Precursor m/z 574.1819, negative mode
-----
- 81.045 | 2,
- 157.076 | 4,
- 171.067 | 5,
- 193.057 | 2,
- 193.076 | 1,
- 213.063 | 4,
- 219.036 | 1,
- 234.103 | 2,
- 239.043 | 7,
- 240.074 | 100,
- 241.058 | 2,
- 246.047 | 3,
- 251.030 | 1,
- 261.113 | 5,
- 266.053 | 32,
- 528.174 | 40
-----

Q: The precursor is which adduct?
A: [M+HCOO]-
Q: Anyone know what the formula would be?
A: C28H22F3N7O
Q: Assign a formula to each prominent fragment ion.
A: 528.174 C28H21F3N7O-; 261.113 C16H13N4-
Q: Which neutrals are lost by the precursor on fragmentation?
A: CH2O2 (formic acid from the adduct) to 528.174
Q: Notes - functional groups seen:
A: amide; aniline nitrogen; benzene ring; pyridine; imidazole; pyrimidine; trifluoromethyl
Q: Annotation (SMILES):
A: Cc1cn(-c2cc(NC(=O)c3ccc(C)c(Nc4nccc(-c5cccnc5)n4)c3)cc(C(F)(F)F)c2)cn1
Q: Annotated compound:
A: Nilotinib
Q: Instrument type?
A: Orbitrap ID-X
Q: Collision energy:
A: merged NCE 15/20/60
